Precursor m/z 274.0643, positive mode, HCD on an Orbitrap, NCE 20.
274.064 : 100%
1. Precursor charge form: [M+H]+
2. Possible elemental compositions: C13H11N3O2S (-0.6 ppm), C11H13FNO4P (+1.5 ppm), C21H7N (-3.0 ppm), C10H12FN3O3S (-4.8 ppm); 18 CHNOPSFCl formulas within 5 ppm
3. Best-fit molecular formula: C13H11N3O2S
4. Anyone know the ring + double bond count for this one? 10
